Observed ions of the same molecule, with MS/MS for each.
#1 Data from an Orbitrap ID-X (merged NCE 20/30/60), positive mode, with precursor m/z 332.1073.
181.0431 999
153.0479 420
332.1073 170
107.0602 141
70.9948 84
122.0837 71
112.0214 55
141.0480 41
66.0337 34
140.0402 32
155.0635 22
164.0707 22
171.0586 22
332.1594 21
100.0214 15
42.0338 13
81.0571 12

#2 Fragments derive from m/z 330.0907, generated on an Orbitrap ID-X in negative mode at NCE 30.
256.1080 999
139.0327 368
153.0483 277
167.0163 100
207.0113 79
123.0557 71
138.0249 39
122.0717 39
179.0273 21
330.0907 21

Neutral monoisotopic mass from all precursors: 331.1000 from 332.1073 as [M+H]+; 331.0980 from 330.0907 as [M-H]-.
From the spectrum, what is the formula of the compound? C16H17N3O3S
Annotate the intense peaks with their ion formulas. from the [M-H]- precursor, 207.0113 C10H7O3S-; 153.0483 C7H9N2S-; 139.0327 C6H7N2S-; 138.0249 C6H6N2S-
Molecular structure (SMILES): COC(=O)c1cccc(NC(=O)CSc2cc(C)nc(C)n2)c1
